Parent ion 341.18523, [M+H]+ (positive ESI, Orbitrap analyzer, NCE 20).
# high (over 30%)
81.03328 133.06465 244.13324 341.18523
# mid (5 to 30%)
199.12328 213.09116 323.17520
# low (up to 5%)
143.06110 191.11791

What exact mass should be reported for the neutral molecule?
340.1787
Which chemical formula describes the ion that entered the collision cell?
C20H25N2O3+
Which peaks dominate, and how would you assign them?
244.13324 C15H18NO2+; 133.06465 C9H9O+; 81.03328 C5H5O+
State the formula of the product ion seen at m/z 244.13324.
C15H18NO2+
Molecular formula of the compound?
C20H24N2O3
Number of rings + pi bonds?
10
List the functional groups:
amide, benzene ring, piperidine, furan
Molecular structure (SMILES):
Cc1cc(C)cc(C(=O)N2CCCC(C(=O)NCc3ccco3)C2)c1
Library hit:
1-(3,5-DIMETHYLBENZOYL)-N-[(FURAN-2-YL)METHYL]PIPERIDINE-3-CARBOXAMIDE
